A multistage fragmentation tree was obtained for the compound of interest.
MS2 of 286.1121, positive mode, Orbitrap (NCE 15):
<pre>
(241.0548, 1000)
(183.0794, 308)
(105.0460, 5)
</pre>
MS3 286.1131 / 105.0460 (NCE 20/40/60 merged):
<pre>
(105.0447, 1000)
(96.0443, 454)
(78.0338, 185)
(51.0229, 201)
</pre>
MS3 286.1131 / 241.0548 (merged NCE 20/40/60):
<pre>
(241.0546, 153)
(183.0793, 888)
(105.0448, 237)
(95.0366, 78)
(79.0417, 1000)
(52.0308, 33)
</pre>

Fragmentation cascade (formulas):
C14H16N5S+, minus C2H7N gives C12H9N4S+
Ionization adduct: [M+H]+
Chemical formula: C14H15N5S
Substance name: Dp44mT
Resolved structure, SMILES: CN(C)C(=S)NN=C(c1ccccn1)c1ccccn1
